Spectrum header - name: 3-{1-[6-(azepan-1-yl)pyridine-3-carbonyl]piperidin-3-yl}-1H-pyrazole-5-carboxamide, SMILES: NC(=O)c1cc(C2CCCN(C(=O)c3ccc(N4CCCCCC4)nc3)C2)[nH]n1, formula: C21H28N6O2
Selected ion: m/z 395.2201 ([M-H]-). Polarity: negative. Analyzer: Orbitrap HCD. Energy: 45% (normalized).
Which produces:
(41.998 100) (144.045 12) (352.213 10)
